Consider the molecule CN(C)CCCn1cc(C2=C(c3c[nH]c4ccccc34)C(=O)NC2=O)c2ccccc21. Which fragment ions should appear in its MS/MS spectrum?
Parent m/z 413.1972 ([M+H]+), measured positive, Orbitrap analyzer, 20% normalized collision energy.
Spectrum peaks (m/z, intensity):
58.0648:12[C3H8N+] 86.0960:8[C5H12N+] 342.1237:17[C21H16N3O2+] 413.1974:100[C25H25N4O2+]
